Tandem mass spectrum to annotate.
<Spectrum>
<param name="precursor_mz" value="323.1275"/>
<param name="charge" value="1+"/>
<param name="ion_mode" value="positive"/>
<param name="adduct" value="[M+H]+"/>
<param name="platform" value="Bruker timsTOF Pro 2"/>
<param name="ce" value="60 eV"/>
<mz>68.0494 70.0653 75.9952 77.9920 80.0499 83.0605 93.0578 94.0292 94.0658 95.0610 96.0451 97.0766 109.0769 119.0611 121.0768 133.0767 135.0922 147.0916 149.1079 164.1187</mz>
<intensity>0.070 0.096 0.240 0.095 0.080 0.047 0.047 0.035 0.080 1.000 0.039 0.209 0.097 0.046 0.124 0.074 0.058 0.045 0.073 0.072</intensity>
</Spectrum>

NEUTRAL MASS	322.1197
FRAGMENTS	121.0768 C7H9N2+, 109.0769 C6H9N2+, 97.0766 C5H9N2+, 95.0610 C5H7N2+, 75.9952 C2H3ClN+
FORMULA	C15H19ClN4O2
SMILES	Cc1noc(Cl)c1CC(=O)N1CCCC(c2ccn(C)n2)C1
